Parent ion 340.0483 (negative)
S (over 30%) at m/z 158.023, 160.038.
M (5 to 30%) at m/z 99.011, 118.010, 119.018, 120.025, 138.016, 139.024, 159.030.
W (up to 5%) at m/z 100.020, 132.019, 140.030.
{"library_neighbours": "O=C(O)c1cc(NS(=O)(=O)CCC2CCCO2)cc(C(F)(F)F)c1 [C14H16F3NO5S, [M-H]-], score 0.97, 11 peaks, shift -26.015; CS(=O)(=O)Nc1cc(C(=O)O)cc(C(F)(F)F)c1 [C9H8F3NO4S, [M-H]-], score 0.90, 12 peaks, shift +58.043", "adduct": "[M-H]-", "candidate_formulas": "C9H15F4NO6S (-0.1 ppm), C8H18Cl2FN3O6 (-0.3 ppm), C12H14F3NO5S (+3.2 ppm), C9H14F2N5O3PS (+9.6 ppm); 97 CHNOPSFCl formulas within 10 ppm", "formula": "C12H14F3NO5S", "fragments": "160.038 C7H5F3N-, 158.023 C7H3F3N-, 138.016 C7H2F2N-, 119.018 C4H7O2S-", "smiles": "COC(C)CS(=O)(=O)Nc1cc(C(=O)O)cc(C(F)(F)F)c1", "instrument": "Bruker timsTOF Pro 2", "collision_energy": "60 eV", "ccs": "168.4"}
